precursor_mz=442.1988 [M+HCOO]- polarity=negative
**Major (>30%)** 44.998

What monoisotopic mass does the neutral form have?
397.2002
Candidate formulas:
C22H27N3O4 (+1.1 ppm), C18H34F2NO2PS (-2.5 ppm), C18H31F3NO3P (+3.1 ppm), C15H24FN9O3 (+5.0 ppm); 36 CHNOPSFCl formulas within 5 ppm
Assigned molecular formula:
C22H27N3O4
Proposed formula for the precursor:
C23H28N3O6-
SMILES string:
c1ccccc1CC1CCCN1C(=O)NCc1ccc(OCC(N)=O)c(OC)c1
Known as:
2-benzyl-N-{[4-(carbamoylmethoxy)-3-methoxyphenyl]methyl}pyrrolidine-1-carboxamide
Instrument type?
Orbitrap ID-X
Energy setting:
merged NCE 15/20/60
